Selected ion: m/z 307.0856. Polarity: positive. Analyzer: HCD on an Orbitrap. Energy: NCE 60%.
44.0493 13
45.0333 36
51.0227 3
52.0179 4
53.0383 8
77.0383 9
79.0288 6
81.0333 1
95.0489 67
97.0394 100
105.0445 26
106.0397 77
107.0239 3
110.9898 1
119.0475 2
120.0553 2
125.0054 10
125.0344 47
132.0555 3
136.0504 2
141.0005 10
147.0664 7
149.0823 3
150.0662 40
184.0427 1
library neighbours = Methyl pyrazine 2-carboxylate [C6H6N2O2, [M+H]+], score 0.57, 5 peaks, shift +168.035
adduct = [M+H]+
candidate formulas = C11H16FN2O5P (+0.8 ppm), C13H14N4O3S (-1.1 ppm), C13H20ClO4P (-1.5 ppm), C8H17F2N2O6P (-3.0 ppm); 33 CHNOPSFCl formulas within 5 ppm
formula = C13H14N4O3S
fragments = 150.0662 C7H8N3O+, 106.0397 C5H4N3+, 44.0493 C2H6N+
diagnostic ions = 77.0383 = phenyl
smiles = O=C(NCCNS(=O)(=O)c1ccccc1)c1cnccn1
